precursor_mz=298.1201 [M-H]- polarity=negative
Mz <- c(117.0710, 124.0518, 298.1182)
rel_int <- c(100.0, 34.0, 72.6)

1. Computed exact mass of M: 299.1270
2. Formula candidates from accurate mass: C16H17N3O3 (+1.3 ppm), C11H18ClN7O (+4.1 ppm), C9H22FN5OS2 (+8.0 ppm); 32 CHNOPSFCl formulas within 10 ppm
3. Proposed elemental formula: C16H17N3O3
4. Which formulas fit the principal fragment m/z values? 124.0518 C5H6N3O-; 117.0710 C9H9-
5. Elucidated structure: Cn1cc(C(=O)N2CC(C(=O)O)C(c3ccccc3)C2)cn1
6. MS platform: Bruker timsTOF Pro 2
7. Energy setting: 20 eV
8. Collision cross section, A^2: 181.4
